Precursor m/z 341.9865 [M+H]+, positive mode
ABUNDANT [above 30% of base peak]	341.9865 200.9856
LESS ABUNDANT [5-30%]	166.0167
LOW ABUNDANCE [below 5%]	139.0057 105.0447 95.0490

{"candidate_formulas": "C13H9Cl2N3O2S (-0.1 ppm), C11H3Cl2F2N7 (-0.8 ppm), C17H5F2NOS2 (+3.4 ppm), C7H3F4N7OS2 (+4.6 ppm); 49 CHNOPSFCl formulas within 5 ppm", "formula": "C13H9Cl2N3O2S", "smiles": "O=S(=O)(Nc1nc2cc(Cl)c(Cl)cc2[nH]1)c1ccccc1", "name": "N-(5,6-dichloro-1H-benzimidazol-2-yl)benzenesulfonamide", "instrument": "Orbitrap ID-X", "collision_energy": "stepped or merged NCE 20/30/60"}
